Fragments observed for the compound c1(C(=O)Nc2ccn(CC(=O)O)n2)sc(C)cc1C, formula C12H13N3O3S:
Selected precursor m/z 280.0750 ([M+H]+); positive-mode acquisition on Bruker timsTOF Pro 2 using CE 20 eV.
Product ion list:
- Dominant (30-100%): 113.043 [C6H9S+]
- Intermediate (5-30%): 122.036 [C5H4N3O+], 139.022 [C7H7OS+], 168.041 [C6H6N3O3+], 262.064 [C12H12N3O2S+], 280.075 [C12H14N3O3S+]
- Minor (0-5%): 115.038
